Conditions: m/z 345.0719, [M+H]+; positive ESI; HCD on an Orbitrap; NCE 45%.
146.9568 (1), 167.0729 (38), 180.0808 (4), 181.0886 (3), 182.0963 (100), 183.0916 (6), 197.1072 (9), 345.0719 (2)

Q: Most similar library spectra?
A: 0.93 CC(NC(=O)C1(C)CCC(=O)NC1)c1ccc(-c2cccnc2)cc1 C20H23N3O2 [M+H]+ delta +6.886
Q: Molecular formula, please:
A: C17H16N2O2S2
Q: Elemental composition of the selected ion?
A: C17H17N2O2S2+
Q: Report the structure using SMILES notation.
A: Cc1cccc(-c2ncccc2CNS(=O)(=O)c2cccs2)c1
Q: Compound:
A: N-{[2-(3-METHYLPHENYL)PYRIDIN-3-YL]METHYL}THIOPHENE-2-SULFONAMIDE
